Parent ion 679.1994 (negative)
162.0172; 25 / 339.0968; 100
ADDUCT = [2M-H]-
NEUTRAL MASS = 340.1035
FORMULA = C16H15F3N2O3
GROUPS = amide, methoxy, benzene ring, pyridine, trifluoromethyl
SMILES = COCc1ccc(CNC(=O)c2ccc(C(F)(F)F)c(=O)[nH]2)cc1
INSTRUMENT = Bruker timsTOF Pro 2
COLLISION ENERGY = 40 eV
CCS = 236.6
